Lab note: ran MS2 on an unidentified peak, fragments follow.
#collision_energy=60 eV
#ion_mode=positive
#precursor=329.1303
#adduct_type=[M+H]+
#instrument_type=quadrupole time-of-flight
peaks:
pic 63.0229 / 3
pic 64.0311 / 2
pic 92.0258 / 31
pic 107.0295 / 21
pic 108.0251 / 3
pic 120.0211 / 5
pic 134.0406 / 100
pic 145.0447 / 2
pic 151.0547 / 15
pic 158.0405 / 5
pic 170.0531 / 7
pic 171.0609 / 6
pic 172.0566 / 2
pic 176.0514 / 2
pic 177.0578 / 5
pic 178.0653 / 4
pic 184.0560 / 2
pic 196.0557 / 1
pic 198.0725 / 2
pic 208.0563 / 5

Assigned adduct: [M+H]+. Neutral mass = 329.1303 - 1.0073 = 328.1230 Da.
10 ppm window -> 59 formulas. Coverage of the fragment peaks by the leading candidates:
C11H17FN8OS +0.1 ppm, 90%
C18H17FN2O3 +2.1 ppm, 100%
C11H25N2O5PS +2.6 ppm, 84%
C12H18FN6O2P +5.3 ppm, 93%
Taking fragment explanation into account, C18H17FN2O3 ranks highest (+2.1 ppm; RDBE 11).
Fragment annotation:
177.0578 C13H7N+, loss of C5H11FNO3
171.0609 C12H8F+, loss of C6H10N2O3
170.0531 C12H7F+, loss of C6H11N2O3
134.0406 C8H5FN+, loss of C10H13NO3
120.0211 C7H4O2+, loss of C11H14FN2O
107.0295 C7H4F+, loss of C11H14N2O3
92.0258 C6H4O+, loss of C12H14FN2O2
Here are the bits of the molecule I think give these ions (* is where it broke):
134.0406 *Cc1ccc(C#N)c(F)c1
120.0211 *Oc1cccc(C(*)=O)c1
107.0295 *Cc1ccc(*)c(F)c1
92.0258 *Oc1cccc(*)c1
The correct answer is 3-[(4-cyano-3-fluorophenyl)methoxy]-N-(2-hydroxypropyl)benzamide, C18H17FN2O3, SMILES CC(O)CNC(=O)c1cccc(OCc2ccc(C#N)c(F)c2)c1.
